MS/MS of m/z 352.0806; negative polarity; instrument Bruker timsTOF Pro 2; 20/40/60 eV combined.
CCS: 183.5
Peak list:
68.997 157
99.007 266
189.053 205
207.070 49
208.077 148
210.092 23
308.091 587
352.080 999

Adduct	[M-H]-
Neutral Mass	353.0875
Fragments	308.091 C16H13F3NO2-; 189.053 C9H8F3O-; 99.007 C2H2F3O-
Formula	C17H14F3NO4
Smiles	O=C(Nc1ccccc1C(=O)O)c1ccc(COCC(F)(F)F)cc1
